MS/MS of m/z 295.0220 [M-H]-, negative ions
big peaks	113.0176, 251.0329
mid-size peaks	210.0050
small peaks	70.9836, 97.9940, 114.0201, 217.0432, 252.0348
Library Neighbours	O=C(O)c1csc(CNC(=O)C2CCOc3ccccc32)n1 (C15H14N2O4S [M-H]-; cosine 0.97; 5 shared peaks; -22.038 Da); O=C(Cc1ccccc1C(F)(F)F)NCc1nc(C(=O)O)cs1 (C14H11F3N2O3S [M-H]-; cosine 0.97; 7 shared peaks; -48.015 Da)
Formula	C12H12N2O3S2
Fragments	251.0329 C11H11N2OS2-; 113.0176 C4H5N2S-
Groups	carboxylic acid, amide, thiophene, thiazole
Smiles	CC(C(=O)NCc1nc(C(=O)O)cs1)c1cccs1
Instrument	Bruker timsTOF Pro 2
Collision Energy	stepped 20/40/60 eV
Ccs	167.6
